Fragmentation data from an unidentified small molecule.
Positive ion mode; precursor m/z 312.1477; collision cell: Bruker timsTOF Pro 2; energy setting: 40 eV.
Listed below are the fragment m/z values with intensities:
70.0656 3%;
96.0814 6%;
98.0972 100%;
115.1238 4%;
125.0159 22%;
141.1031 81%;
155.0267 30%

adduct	[M+H]+
fragments	155.0267 C8H8ClO+; 141.1031 C7H13N2O+; 98.0972 C6H12N+
formula	C15H22ClN3O2
rdbe	6
smiles	COc1cc(Cl)ccc1CNC(=O)NCC1CCCN1C
name	1-[(4-chloro-2-methoxyphenyl)methyl]-3-[(1-methylpyrrolidin-2-yl)methyl]urea
